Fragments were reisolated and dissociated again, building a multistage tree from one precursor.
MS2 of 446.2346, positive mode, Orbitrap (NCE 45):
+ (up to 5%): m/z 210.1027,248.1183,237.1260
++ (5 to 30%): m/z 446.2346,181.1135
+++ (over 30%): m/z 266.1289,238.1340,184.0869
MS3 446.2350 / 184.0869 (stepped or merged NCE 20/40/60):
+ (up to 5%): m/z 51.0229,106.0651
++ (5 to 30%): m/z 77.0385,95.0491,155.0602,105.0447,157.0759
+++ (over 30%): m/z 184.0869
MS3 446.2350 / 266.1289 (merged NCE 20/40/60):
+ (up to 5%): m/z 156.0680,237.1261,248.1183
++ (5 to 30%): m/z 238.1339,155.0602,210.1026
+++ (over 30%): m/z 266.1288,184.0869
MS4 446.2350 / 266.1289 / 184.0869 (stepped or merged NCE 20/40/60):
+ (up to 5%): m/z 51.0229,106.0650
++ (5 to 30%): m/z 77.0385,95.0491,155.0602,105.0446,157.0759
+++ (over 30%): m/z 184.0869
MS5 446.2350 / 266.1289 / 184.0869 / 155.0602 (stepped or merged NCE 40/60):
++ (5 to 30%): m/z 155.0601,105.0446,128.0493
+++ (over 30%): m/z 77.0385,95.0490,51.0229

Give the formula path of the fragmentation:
C26H29FN5O+, minus C15H19FN2O gives C11H10N3+
C26H29FN5O+, minus C10H13FN2 gives C16H16N3O+, minus C5H6O gives C11H10N3+, minus CH3N gives C10H7N2+
1. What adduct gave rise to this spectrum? [M+H]+
2. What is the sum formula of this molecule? C26H28FN5O
3. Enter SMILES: O=C(C1CCN(c2ccc(-c3ccccc3)nn2)CC1)N1CCN(c2ccccc2F)CC1
